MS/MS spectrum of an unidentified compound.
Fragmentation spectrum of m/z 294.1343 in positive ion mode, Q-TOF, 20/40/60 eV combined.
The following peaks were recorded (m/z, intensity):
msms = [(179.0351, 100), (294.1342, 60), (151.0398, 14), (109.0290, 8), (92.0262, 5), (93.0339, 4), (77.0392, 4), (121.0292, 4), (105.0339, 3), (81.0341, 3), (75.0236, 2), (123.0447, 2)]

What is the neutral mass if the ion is [M+H]+? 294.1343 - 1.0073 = 293.1270 Da.
Of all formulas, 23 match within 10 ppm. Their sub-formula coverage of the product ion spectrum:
C8H19N7O3S +0.1 ppm, 85%
C15H19NO5 +2.4 ppm, 100%
C13H21F2NO2S +3.1 ppm, 94%
C6H18F3N7OS +8.4 ppm, 86%
Formula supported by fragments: C15H19NO5, +2.4 ppm, RDBE 7.
Identify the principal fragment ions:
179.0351 C9H7O4+, loss of C6H13NO
151.0398 C8H7O3+, loss of C7H13NO2
109.0290 C6H5O2+, loss of C9H15NO3
93.0339 C6H5O+, loss of C9H15NO4
92.0262 C6H4O+, loss of C9H16NO4
Substructures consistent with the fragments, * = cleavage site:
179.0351 *C(=O)c1cccc(OCC(=O)O)c1
151.0398 *c1cccc(OCC(=O)O)c1
93.0339 *Oc1cccc(*)c1
92.0262 *Oc1cccc(*)c1
The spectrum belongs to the C15H19NO5 compound O=C(O)COc1cccc(C(=O)NCC2CCCOC2)c1.
Other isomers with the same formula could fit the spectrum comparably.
